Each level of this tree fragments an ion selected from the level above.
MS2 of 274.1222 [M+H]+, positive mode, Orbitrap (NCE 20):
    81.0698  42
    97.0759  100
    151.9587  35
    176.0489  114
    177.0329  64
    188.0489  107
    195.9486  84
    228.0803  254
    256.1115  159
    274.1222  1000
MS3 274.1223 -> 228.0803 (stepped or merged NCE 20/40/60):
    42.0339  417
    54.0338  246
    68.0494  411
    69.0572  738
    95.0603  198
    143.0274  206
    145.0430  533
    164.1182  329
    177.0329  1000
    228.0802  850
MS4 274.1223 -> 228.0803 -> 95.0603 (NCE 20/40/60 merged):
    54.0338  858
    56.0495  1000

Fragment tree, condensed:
C11H20N3O3S+ -(C2H6O)-> C9H14N3O2S+ -(C4H7NO2S)-> C5H7N2+
Formula: C11H19N3O3S
Smiles: C1CCN(S(=O)(=O)c2cn(C)c(C)n2)C1CCO
